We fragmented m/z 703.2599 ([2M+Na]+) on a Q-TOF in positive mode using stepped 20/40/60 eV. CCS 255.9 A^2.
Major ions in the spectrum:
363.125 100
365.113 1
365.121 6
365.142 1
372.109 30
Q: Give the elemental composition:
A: C18H20N4OS
